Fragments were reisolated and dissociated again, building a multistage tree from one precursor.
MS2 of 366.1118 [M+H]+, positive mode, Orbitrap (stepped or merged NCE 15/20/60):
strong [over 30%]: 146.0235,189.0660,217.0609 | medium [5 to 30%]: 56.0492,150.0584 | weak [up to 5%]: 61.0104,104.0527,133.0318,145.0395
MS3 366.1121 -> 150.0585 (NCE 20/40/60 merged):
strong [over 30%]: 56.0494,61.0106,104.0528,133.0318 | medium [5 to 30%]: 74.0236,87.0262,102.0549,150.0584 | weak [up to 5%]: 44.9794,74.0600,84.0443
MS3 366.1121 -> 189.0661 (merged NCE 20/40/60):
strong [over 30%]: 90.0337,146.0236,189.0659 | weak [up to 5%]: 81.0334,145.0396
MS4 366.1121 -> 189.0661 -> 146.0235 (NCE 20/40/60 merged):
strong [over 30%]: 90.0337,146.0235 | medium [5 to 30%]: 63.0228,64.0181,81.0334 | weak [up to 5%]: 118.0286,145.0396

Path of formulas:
C16H20N3O5S+ -(C11H8N2O3)-> C5H12NO2S+
C16H20N3O5S+ -(C6H11NO3S)-> C10H9N2O2+ -(C2H5N)-> C8H4NO2+
{"formula": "C16H19N3O5S", "name": "EiM07-17664", "smiles": "CSCCC(NC(=O)C(C)n1c(=O)[nH]c2ccccc2c1=O)C(=O)O"}
